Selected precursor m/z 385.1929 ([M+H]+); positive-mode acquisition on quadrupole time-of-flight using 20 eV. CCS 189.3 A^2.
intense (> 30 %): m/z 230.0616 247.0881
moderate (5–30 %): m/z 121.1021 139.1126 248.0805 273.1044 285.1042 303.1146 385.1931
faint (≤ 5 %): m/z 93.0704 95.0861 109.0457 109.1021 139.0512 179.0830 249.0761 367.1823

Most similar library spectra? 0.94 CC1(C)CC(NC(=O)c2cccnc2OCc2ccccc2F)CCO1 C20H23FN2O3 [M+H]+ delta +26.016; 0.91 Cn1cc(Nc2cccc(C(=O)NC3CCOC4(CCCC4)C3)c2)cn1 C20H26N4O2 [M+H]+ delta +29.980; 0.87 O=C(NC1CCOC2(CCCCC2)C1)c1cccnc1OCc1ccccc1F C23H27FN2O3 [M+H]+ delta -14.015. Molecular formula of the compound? C22H25FN2O3. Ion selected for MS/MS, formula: C22H26FN2O3+. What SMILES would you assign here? O=C(NC1CCOC2(CCCC2)C1)c1cccnc1OCc1ccccc1F.
